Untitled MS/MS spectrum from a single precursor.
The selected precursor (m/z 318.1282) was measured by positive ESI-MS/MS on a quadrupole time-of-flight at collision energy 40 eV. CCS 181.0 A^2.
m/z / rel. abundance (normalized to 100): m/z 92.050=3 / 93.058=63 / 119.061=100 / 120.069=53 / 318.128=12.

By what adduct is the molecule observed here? [M+H]+
Predicted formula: C16H19N3O2S
Give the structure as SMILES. CC(C)(C)c1ccc(S(=O)(=O)N2CCc3cnccc32)cn1
